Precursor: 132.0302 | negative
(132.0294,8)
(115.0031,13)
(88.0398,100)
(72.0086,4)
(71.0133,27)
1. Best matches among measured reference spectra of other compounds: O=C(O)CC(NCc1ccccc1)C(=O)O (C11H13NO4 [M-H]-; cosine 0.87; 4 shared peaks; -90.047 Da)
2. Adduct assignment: [M-H]-
3. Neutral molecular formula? C4H7NO4
4. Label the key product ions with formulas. 115.0031 C4H3O4-; 88.0398 C3H6NO2-; 72.0086 C2H2NO2-; 71.0133 C3H3O2-
5. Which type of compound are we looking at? Carboxylic acids and derivatives / Amino acids, peptides, and analogues
6. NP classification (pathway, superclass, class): Amino acids and Peptides / Small peptides / Aminoacids
7. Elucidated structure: NC(CC(=O)O)C(=O)O
8. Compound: L-aspartic acid
9. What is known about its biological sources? Caenorhabditis elegans, Homo sapiens, Escherichia coli, Chondria armata, among others
10. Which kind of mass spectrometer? Orbitrap ID-X
11. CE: NCE 30
